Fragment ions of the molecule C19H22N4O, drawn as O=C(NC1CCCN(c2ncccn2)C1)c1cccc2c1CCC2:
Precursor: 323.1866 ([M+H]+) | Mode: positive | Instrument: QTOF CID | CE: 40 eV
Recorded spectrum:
SMALL: 108.0559 [C5H6N3+]
MEDIUM: 115.0546 [C9H7+] / 134.0717 [C7H8N3+] / 162.1030 [C9H12N3+]
LARGE: 117.0702 [C9H9+] / 145.0655 [C10H9O+]
CCS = 178.1
